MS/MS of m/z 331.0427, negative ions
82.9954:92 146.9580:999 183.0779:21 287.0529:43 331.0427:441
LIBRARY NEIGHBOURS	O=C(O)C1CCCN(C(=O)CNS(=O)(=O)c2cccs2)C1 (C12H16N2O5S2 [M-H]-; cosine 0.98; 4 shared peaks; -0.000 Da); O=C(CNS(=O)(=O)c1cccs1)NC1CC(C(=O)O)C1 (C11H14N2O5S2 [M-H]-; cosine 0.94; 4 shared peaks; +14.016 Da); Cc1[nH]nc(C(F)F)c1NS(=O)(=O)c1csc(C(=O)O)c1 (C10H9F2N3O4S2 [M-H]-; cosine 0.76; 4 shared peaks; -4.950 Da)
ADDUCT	[M-H]-
FORMULA	C12H16N2O5S2
FRAGMENTS	287.0529 C11H15N2O3S2-, 146.9580 C4H3O2S2-, 82.9954 C4H3S-
SMILES	O=C(O)C1CCN(C(=O)CNS(=O)(=O)c2cccs2)CC1
INSTRUMENT	Bruker timsTOF Pro 2
COLLISION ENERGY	20 eV
CCS	178.5
